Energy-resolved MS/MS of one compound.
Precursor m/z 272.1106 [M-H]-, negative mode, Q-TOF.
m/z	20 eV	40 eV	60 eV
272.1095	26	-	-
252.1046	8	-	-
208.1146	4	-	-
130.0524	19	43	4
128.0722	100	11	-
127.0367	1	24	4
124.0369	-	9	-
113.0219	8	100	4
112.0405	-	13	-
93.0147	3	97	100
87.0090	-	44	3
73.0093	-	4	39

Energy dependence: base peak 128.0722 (C6H10NO2-) at low CE -> 93.0147 (C6H2F-) at high CE.
1. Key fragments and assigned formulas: 130.0524 C5H8NO3-, 128.0722 C6H10NO2-, 127.0367 C7H5F2-, 113.0219 C6H3F2-, 112.0405 C5H6NO2-, 93.0147 C6H2F-, 87.0090 C3H3O3-
2. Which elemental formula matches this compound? C13H17F2NO3
3. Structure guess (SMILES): CCN(Cc1c(F)cccc1F)CC(C)(O)C(=O)O
4. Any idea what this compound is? 3-{[(2,6-difluorophenyl)methyl](ethyl)amino}-2-hydroxy-2-methylpropanoic acid
